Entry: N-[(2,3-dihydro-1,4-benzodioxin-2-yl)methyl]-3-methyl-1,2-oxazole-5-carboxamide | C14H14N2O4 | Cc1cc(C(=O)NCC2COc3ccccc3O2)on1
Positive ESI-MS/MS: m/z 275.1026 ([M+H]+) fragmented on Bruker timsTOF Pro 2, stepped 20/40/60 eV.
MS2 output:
65.039|4 77.039|63 82.029|26 91.055|40 93.070|13 95.050|8 103.055|55 107.050|21 109.029|3 110.025|77 119.050|14 121.029|100 121.066|46 123.045|6 127.052|8 131.050|17 139.051|35 149.061|91 165.067|27 275.103|74
CCS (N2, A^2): 160.3
